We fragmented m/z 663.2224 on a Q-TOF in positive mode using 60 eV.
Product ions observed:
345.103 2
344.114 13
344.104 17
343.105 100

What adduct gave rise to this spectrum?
[2M+Na]+
What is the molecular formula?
C19H16N2O3
